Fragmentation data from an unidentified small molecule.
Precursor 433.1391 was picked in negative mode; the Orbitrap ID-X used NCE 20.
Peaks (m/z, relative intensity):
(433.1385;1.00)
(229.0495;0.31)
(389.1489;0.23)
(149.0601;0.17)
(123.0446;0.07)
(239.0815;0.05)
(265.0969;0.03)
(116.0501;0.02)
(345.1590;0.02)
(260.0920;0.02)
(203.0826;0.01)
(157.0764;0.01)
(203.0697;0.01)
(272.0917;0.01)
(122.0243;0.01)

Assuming [M-H]-, subtracting the adduct gives 433.1391 + 1.0073 = 434.1464 Da for the neutral.
Got 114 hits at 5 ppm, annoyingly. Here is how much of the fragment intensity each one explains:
C15H21F3N8O2S +0.8 ppm, 76%
C19H23ClN6O4 -1.3 ppm, 100%
C20H26F3O5P -1.4 ppm, 84%
C24H22N2O6 -3.2 ppm, 97%
Equal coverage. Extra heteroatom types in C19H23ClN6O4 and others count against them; C24H22N2O6 stands (-3.2 ppm, RDBE 15).
Major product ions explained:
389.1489 C23H21N2O4-, loss of carbon dioxide (CO2)
229.0495 C13H9O4-, loss of C11H12N2O2
149.0601 C9H9O2-, loss of C15H12N2O4
Assign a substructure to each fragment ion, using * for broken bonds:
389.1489 *C(Cc1c[nH]c2ccccc12)NC(=O)Cc1c(C)c2c(O)cc(C)cc2oc1=O
229.0495 *C(=O)Cc1c(C)c2c(O)cc(C)cc2oc1=O
We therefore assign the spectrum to Cc1cc(O)c2c(C)c(CC(=O)NC(Cc3c[nH]c4ccccc34)C(=O)O)c(=O)oc2c1, a compound of formula C24H22N2O6.
Class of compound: Organic acids and derivatives / Carboxylic acids and derivatives
